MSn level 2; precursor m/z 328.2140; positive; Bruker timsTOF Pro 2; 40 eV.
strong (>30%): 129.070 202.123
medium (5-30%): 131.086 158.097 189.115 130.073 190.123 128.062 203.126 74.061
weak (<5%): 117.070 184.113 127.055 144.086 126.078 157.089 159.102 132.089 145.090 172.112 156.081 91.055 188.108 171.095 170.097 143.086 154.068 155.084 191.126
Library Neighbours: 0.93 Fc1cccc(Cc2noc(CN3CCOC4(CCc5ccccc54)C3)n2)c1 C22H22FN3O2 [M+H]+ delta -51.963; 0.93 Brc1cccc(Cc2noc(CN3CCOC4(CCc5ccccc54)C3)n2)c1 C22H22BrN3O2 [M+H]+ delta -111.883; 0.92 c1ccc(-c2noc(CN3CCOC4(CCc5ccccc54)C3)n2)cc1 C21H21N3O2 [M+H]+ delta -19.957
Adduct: [M+H]+
Formula: C18H25N5O
Fragments: 202.123 C13H16NO+, 190.123 C12H16NO+, 189.115 C10H13N4+, 158.097 C11H12N+, 131.086 C10H11+, 129.070 C10H9+, 128.062 C10H8+, 74.061 C3H8NO+
Groups: tertiary amine; benzene ring; morpholine
Smiles: n1nnn(C(C)(C)C)c1CN1CCOC2(CCc3ccccc32)C1
